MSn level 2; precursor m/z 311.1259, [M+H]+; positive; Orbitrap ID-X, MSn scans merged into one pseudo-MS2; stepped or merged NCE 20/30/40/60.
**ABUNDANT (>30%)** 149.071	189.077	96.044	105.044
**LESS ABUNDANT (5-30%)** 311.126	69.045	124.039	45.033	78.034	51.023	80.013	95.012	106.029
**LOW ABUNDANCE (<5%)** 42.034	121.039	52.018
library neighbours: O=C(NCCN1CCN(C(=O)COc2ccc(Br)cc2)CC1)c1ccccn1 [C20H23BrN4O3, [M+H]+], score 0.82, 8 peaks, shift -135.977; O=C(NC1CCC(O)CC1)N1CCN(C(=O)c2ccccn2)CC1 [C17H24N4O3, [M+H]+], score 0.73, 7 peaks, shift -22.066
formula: C15H14N6O2
smiles: O=C(NCCn1nc(-n2cccn2)ccc1=O)c1ccccn1
